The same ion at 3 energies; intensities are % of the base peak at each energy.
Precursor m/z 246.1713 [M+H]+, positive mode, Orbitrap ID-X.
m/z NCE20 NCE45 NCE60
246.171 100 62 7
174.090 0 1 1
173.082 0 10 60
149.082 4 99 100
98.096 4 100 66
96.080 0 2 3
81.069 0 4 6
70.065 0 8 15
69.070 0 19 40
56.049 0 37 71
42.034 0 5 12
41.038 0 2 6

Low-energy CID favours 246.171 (C13H20N5+), whereas high-energy CID favours 149.082 (C7H9N4+).
Question: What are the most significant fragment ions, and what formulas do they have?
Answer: 173.082 C9H9N4+, 149.082 C7H9N4+, 98.096 C6H12N+, 70.065 C4H8N+, 69.070 C5H9+, 56.049 C3H6N+, 42.034 C2H4N+
Question: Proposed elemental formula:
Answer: C13H19N5
Question: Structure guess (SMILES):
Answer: CC1CCNCC1N(C)c1ncnc2[nH]ccc12
